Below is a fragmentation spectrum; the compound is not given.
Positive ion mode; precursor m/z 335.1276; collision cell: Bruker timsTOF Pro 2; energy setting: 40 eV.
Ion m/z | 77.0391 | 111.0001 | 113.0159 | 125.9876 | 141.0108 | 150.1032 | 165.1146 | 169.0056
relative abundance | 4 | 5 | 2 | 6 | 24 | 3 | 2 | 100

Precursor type [M+H]+; M(neutral) = 335.1276 - 1.0073 = 334.1203 Da.
74 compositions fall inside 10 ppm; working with C16H19ClN4O2 (+2.0 ppm; RDBE 9).
Sub-formulas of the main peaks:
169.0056 C8H6ClO2+, loss of C8H14N4
141.0108 C7H6ClO+, loss of C9H14N4O
111.0001 C6H4Cl+, loss of C10H16N4O2
77.0391 C6H5+, loss of C10H15ClN4O2; phenyl
For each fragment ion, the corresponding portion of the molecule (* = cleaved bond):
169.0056 *C(=O)c1ccc(Cl)c(OC)c1
141.0108 *c1ccc(Cl)c(OC)c1
111.0001 *c1ccc(Cl)c(*)c1
What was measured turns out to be COc1cc(C(=O)N2CCCCC2c2n[nH]c(C)n2)ccc1Cl, i.e. C16H19ClN4O2.
